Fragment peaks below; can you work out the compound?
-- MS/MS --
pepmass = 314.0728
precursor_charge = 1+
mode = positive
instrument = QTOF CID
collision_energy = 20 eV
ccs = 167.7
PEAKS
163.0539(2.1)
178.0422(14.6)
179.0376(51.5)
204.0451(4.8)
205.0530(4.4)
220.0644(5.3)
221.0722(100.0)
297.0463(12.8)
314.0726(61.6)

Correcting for [M+H]+, the parent compound comes out at 314.0728 - 1.0073 = 313.0655 Da.
Of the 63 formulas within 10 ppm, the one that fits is C13H16ClN3O2S (+1.1 ppm, RDBE 7).
Interpreting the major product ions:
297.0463 C13H14ClN2O2S+, loss of ammonia (H3N)
220.0644 C11H11ClN3+, loss of C2H6O2S
204.0451 C11H9ClN2+, loss of C2H8NO2S
179.0376 C9H8ClN2+, loss of C4H9NO2S
178.0422 C10H9ClN+, loss of C3H8N2O2S
The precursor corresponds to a C13H16ClN3O2S species with structure CCS(=O)(=O)N1CCN(c2ccc(Cl)cc2C#N)CC1.
